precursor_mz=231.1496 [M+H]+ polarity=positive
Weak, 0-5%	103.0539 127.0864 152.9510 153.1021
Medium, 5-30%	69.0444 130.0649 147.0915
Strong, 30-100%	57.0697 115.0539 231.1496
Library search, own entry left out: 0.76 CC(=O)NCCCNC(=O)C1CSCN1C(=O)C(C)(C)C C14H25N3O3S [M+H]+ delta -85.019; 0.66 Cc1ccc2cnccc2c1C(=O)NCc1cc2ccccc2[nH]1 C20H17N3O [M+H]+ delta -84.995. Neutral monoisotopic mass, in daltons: 230.1419. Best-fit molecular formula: C14H18N2O. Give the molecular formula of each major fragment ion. 147.0915 C9H11N2+, 130.0649 C9H8N+, 115.0539 C9H7+, 69.0444 C3H5N2+, 57.0697 C4H9+. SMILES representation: CC(C)(C)C(=O)N1N=CCC1c1ccccc1. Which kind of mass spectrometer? Orbitrap ID-X. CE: NCE 20%.
